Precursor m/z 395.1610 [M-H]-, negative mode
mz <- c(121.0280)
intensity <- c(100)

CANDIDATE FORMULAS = C22H24N2O5 (-0.6 ppm), C21H27F2O3P (+4.3 ppm), C17H30F2N2O2S2 (-8.6 ppm), C20H26ClF5 (+10.0 ppm); 115 CHNOPSFCl formulas within 10 ppm
FORMULA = C22H24N2O5
NAME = 4-(8-hydroxy-2,3,4,5-tetrahydro-1,4-benzoxazepine-4-carbonyl)-1-(2-methoxy-5-methylphenyl)pyrrolidin-2-one
SMILES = COc1ccc(C)cc1N1CC(C(=O)N2CCOc3cc(O)ccc3C2)CC1=O
INSTRUMENT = Bruker timsTOF Pro 2
COLLISION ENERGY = 60 eV
CCS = 206.6
